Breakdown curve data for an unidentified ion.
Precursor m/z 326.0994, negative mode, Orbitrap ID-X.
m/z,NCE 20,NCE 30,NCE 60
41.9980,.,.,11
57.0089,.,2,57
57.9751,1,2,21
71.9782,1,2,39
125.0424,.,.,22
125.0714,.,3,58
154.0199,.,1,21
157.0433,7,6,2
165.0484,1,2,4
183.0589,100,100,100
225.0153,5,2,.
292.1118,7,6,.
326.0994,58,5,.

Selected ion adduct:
[M-H]-
Top-ranked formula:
C14H21N3O2S2
Predicted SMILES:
CCc1c(C(=O)NNC(=S)NCC2CCCO2)csc1C
